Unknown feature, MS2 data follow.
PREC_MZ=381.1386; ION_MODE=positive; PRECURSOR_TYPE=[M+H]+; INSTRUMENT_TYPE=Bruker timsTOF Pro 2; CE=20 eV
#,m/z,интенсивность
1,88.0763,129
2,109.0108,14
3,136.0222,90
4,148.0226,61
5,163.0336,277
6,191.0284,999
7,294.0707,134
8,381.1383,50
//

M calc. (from [M+H]+): 381.1386 - 1.0073 = 380.1313 Da
134 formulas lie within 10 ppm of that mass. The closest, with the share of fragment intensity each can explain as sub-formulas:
C11H22FN8O2PS +1.4 ppm, 100%
C14H19F3N4O5 +1.5 ppm, 95%
C20H20N4O2S +1.6 ppm, 100%
C12H16N10O5 +2.1 ppm, 94%
C10H18F2N10O2S +2.7 ppm, 100%
Tie-break: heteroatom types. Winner C20H20N4O2S (+1.6 ppm, RDBE 13); runner-up C10H18F2N10O2S needs more element kinds.
Assign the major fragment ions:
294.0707 C16H12N3OS+, loss of morpholine (C4H9NO)
163.0336 C8H7N2S+, loss of C12H14N2O2
148.0226 C8H6NS+, loss of C12H15N3O2
136.0222 C7H6NS+, loss of C13H15N3O2
88.0763 C4H10NO+, loss of C16H11N3OS
Annotation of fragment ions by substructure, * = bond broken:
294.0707 *C(CNc1oc(-c2ccccc2)nc1C#N)c1cccs1
88.0763 *N1CCOCC1
Solution: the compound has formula C20H20N4O2S and SMILES N#Cc1nc(-c2ccccc2)oc1NCC(c1cccs1)N1CCOCC1.
